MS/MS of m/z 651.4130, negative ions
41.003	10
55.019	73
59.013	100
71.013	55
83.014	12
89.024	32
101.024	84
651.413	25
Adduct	[M-H]-
Formula	C36H60O10
Class	Prenol lipids / Terpene glycosides
Np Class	Terpenoids / Triterpenoids
Smiles	CC(O)(C(=O)O)C1CCC2(C)C1CCC1(C)C2CCC2C3(C)CCC(O)C(C)(COC4OC(CO)C(O)C(O)C4O)C3CCC21C
Name	Fumihopaside A
Instrument	Orbitrap ID-X, MSn scans merged into one pseudo-MS2
Collision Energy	stepped or merged NCE 20/40/60
